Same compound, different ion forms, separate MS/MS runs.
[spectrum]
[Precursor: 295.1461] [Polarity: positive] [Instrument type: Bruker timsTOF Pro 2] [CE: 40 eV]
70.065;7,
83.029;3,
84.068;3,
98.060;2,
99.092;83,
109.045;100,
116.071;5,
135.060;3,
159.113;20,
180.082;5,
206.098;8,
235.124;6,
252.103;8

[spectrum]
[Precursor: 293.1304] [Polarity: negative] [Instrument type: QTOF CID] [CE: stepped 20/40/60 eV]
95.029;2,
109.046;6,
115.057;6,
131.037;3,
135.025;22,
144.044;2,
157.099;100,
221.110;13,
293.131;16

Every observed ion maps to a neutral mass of 294.1388 from 295.1461 as [M+H]+, 294.1377 from 293.1304 as [M-H]-.
Formula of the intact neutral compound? C15H19FN2O3. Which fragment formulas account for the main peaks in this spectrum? from the [M-H]- precursor, 221.110 C12H14FN2O-, 157.099 C7H13N2O2-, 135.025 C8H4FO-, 131.037 C8H5NO-, 109.046 C7H6F-. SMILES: O=C(O)CCN1CCN(C(=O)Cc2ccccc2F)CC1. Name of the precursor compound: 3-{4-[2-(2-fluorophenyl)acetyl]piperazin-1-yl}propanoic acid.
